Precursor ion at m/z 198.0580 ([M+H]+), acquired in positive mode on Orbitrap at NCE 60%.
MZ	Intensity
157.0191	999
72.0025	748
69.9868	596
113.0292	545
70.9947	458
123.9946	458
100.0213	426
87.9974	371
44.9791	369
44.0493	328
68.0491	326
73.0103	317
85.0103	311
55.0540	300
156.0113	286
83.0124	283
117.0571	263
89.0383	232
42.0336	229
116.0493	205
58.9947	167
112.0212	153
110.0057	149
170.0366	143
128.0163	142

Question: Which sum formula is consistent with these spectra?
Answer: C9H11NO2S
Question: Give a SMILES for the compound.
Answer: C1CC1Cc1nc(C)c(C(=O)O)s1
